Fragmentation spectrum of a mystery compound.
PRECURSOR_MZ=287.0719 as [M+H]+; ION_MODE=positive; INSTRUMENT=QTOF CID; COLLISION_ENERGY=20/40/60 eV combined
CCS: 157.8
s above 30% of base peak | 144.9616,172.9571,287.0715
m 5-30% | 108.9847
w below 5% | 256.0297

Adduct [M+H]+ -> M = 287.0719 - 1.0073 = 286.0646 Da
Mass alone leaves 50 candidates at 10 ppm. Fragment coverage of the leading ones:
C13H16Cl2N2O +2.3 ppm, 100%
C10H15N4O2PS -2.5 ppm, 100%
C12H16ClN2O2P +2.9 ppm, 100%
C11H15ClN4OS -3.1 ppm, 100%
C8H15FN2O6S +4.0 ppm, 100%
Tie-break: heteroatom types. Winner C13H16Cl2N2O (+2.3 ppm, RDBE 6); runner-up C10H15N4O2PS needs more element kinds.
Identify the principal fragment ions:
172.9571 C7H3Cl2O+, loss of C6H14N2
144.9616 C6H3Cl2+, loss of C7H14N2O
108.9847 C6H2Cl+, loss of C7H15ClN2O
Likely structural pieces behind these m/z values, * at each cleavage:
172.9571 *C(=O)c1c(Cl)cccc1Cl
144.9616 *c1c(Cl)cccc1Cl
Identified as CNCC1CCN(C(=O)c2c(Cl)cccc2Cl)C1 (molecular formula C13H16Cl2N2O).
Stereochemistry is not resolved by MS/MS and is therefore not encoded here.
